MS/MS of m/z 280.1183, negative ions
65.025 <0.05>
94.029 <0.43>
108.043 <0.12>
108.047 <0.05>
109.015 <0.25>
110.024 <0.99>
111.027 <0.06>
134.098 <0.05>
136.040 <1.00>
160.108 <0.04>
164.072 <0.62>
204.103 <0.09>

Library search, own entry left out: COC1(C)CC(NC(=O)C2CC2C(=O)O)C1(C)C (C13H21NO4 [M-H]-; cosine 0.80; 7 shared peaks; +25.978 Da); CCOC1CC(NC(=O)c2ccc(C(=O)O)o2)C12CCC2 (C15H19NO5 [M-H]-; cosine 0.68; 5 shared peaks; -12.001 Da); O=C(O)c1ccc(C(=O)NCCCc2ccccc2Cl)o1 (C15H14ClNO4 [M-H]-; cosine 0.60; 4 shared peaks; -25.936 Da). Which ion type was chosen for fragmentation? [M-H]-. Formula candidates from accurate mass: C8H20N5O4P (+1.0 ppm), C14H19NO5 (-2.7 ppm), C18H19NS (+6.2 ppm), C11H20FNO6 (-6.7 ppm), C7H17ClFN9 (-8.4 ppm); 17 CHNOPSFCl formulas within 10 ppm. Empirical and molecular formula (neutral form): C14H19NO5. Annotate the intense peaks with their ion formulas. 204.103 C12H14NO2-, 164.072 C9H10NO2-, 136.040 C7H6NO2-, 134.098 C9H12N-, 110.024 C5H4NO2-, 108.047 C6H6NO-, 94.029 C5H4NO-. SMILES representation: c1cc(C(=O)O)oc1C(=O)NC1CC(C)(OC)C1(C)C. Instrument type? Bruker timsTOF Pro 2. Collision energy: 40 eV. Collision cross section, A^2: 175.6.
